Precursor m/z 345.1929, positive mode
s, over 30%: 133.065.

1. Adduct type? [M+H]+
2. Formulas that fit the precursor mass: C11H24N10OS (+0.3 ppm), C12H30Cl2N6O (-0.6 ppm), C18H24N4O3 (+2.3 ppm), C16H29N2O4P (-2.5 ppm); 41 CHNOPSFCl formulas within 10 ppm
3. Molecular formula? C18H24N4O3
4. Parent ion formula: C18H25N4O3+
5. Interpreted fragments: 133.065 C9H9O+
6. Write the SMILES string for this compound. CCn1c(C2CC(OC)CN2Cc2ccc3c(c2)CCO3)n[nH]c1=O
7. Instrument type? Bruker timsTOF Pro 2
8. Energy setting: 20 eV
9. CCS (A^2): 182.9
